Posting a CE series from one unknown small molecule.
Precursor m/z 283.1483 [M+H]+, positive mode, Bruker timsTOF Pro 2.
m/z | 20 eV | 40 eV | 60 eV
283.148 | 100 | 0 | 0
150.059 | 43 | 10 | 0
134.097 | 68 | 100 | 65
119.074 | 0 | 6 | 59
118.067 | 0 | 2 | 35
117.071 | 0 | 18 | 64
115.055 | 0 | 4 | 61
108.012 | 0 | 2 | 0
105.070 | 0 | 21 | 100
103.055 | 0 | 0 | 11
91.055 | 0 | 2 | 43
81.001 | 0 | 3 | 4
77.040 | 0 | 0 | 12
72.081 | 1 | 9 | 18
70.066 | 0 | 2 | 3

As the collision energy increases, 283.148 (C14H23N2O2S+) gives way to 105.070 (C8H9+) as the dominant ion.
Question: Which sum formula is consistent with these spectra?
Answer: C14H22N2O2S
Question: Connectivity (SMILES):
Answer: CC(C)(CNS(C)(=O)=O)N1CCc2ccccc2C1
Question: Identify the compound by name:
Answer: N-[2-methyl-2-(1,2,3,4-tetrahydroisoquinolin-2-yl)propyl]methanesulfonamide
